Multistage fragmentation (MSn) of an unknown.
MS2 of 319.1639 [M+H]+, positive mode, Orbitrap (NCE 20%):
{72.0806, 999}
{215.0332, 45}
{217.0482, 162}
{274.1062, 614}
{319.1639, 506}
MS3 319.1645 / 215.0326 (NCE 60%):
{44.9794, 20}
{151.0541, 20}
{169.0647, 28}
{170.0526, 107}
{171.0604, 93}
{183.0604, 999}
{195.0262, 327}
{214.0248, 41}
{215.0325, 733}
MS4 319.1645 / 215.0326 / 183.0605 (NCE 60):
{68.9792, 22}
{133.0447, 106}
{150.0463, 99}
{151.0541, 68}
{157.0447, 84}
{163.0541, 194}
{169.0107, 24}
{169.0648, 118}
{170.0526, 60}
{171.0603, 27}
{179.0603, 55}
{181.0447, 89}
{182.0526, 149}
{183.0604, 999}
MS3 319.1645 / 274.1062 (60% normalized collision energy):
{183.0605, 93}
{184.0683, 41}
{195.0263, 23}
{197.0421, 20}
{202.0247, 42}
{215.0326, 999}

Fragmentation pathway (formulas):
C18H24FN2S+, minus C5H16N2 gives C13H8FS+, minus S gives C13H8F+
C18H24FN2S+, minus C2H7N gives C16H17FNS+
Question: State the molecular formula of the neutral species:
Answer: C18H23FN2S
Question: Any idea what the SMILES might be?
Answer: CN(C)CCN(C)Cc1ccccc1Sc1ccccc1F
